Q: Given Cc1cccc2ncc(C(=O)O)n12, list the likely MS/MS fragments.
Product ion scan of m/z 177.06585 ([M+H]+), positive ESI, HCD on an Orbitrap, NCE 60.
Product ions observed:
42.03397  3
65.03874  100
77.03876  4
79.05447  4
81.04497  6
86.00382  8
92.04977  84
93.05765  5
95.04949  6
96.04471  4
104.04990  13
106.06555  2
110.06049  54
118.05308  12 [C7H6N2+]
131.06100  14 [C8H7N2+]
132.06886  33 [C8H8N2+]
133.07667  82 [C8H9N2+]
177.06686  3 [C9H9N2O2+]
